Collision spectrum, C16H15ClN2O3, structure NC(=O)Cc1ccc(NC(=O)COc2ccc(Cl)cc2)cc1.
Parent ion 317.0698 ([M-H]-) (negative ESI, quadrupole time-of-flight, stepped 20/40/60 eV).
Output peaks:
126.9952 (100) (C6H4ClO-)
149.0720 (2) (C8H9N2O-)
150.0564 (10) (C8H8NO2-)
259.0650 (80)
274.0646 (6) (C15H13ClNO2-)
317.0708 (34) (C16H14ClN2O3-)
CCS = 180.9
